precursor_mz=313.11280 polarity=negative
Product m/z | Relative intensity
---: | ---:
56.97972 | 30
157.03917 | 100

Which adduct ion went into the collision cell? [M-H]-. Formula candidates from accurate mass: C16H18N4OS (-0.2 ppm), C11H22O10 (-3.9 ppm), C11H18F4N4S (+4.0 ppm); 23 CHNOPSFCl formulas within 5 ppm. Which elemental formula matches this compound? C16H18N4OS. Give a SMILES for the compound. c1(NCC(C)C)nc(C(=O)Nc2cccc3[nH]ccc23)cs1. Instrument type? Orbitrap ID-X. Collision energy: 60% (normalized).
